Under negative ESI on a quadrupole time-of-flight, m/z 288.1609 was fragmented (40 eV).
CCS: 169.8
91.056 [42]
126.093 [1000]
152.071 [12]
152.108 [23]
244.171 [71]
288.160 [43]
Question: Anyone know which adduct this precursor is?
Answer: [M-H]-
Question: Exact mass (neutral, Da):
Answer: 289.1678
Question: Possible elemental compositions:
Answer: C10H23N7OS (-1.0 ppm), C17H23NO3 (+1.3 ppm), C15H25F2NS (+2.1 ppm), C11H24N5O2P (+4.9 ppm), C12H23F4NO2 (+5.8 ppm); 11 CHNOPSFCl formulas within 10 ppm
Question: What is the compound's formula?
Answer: C17H23NO3
Question: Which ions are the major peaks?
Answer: 244.171 C16H22NO-; 126.093 C7H12NO-; 91.056 C7H7-
Question: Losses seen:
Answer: CO2 (carbon dioxide) to 244.171
Question: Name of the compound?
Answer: 3-{[1-(2-methylphenyl)ethyl]carbamoyl}cyclohexane-1-carboxylic acid
Question: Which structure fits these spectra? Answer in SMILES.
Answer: Cc1ccccc1C(C)NC(=O)C1CCCC(C(=O)O)C1
